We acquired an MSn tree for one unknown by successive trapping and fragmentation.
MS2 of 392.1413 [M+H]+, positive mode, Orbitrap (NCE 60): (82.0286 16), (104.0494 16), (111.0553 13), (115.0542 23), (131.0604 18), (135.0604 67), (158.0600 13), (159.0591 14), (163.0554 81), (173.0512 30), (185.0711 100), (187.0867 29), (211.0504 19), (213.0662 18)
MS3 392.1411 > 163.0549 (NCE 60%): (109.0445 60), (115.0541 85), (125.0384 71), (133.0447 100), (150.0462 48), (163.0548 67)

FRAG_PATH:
C22H19FN3O3+ -(C12H11N3O2)-> C10H8FO+
- Which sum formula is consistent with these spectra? C22H18FN3O3
- Identify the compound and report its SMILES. NC(=O)c1cccc(Oc2ccc(NC(=O)C3CC3c3ccc(F)cc3)cn2)c1
